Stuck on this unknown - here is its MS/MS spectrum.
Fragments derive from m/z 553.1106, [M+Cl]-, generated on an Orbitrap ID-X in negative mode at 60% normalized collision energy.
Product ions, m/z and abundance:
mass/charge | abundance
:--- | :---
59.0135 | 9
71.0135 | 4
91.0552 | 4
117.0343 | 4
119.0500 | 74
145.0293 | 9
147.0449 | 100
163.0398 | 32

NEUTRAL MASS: 518.1424
FORMULA: C25H26O12
RDBE: 13
NP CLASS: Terpenoids; Monoterpenoids; Iridoids monoterpenoids
GROUPS: ester, lactone, phenol, alcohol, glycoside, benzene ring
SMILES: O=C(C=Cc1ccc(O)cc1)OCC1=CC2OC(=O)C3=COC(OC4OC(CO)C(O)C(O)C4O)C1C32
NAME: 10-O-Coumaroyl-10-O-deacetylasperuloside
